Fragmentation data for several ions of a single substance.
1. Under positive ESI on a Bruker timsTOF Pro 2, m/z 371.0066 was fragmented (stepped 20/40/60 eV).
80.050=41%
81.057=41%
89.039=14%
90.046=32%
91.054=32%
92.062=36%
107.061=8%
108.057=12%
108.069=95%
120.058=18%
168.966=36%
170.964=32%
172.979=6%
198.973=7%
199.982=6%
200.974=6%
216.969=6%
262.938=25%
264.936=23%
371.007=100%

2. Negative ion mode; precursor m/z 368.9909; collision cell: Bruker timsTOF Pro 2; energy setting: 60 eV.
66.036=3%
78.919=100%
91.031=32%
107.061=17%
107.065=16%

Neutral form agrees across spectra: 369.9993 from 371.0066 as [M+H]+, 369.9982 from 368.9909 as [M-H]-.
formula: C14H15BrN2O3S
fragments: from the [M-H]- precursor, 107.061 C6H7N2-, 91.031 C5H3N2-, 78.919 Br-
smiles: COc1cc(C)c(Br)cc1S(=O)(=O)Nc1cccc(C)n1
name: 5-bromo-2-methoxy-4-methyl-N-(6-methylpyridin-2-yl)benzene-1-sulfonamide
